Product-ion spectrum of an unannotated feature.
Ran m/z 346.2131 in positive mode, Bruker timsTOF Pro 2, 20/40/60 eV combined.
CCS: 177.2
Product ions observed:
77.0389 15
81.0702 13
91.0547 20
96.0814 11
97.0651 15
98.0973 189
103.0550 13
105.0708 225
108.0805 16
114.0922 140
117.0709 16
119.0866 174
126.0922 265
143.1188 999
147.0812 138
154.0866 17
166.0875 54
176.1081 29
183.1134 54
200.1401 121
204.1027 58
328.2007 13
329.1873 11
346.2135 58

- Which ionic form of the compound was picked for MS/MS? [M+H]+
- What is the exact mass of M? 345.2052
- Formula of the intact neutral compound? C19H27N3O3
- Best-matching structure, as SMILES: Cc1ccc(CCC(=O)NCC(=O)N2CC(C(N)=O)CCC2C)cc1
